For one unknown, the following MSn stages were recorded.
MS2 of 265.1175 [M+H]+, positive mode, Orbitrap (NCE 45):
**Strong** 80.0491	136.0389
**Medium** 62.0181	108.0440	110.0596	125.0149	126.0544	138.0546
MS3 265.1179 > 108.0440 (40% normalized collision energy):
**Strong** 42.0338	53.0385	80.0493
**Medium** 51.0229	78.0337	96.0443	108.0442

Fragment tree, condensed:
C13H17N2O4+ -(C7H11NO3)-> C6H6NO+
Formula: C13H16N2O4
Smiles: Cn1ccc(C(=O)N2CCC(C(=O)O)CC2)cc1=O
